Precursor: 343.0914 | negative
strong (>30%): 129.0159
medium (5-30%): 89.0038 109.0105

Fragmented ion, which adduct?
[M+HCOO]-
Which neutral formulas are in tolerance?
C14H13F3N2O2 (+1.0 ppm), C12H10N8O2 (+1.8 ppm), C17H12F2N2O (+4.8 ppm), C14H19ClN2OS (+8.5 ppm), C9H14N8O2S (-9.5 ppm); 46 CHNOPSFCl formulas within 10 ppm
Provide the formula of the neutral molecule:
C14H13F3N2O2
Annotated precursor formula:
C15H14F3N2O4-
Compound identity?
1-(3,4-difluorophenoxy)-3-[(5-fluoropyridin-2-yl)amino]propan-2-ol
Annotated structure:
OC(CNc1ccc(F)cn1)COc1ccc(F)c(F)c1
Instrument:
Bruker timsTOF Pro 2
Which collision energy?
60 eV
CCS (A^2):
173.6
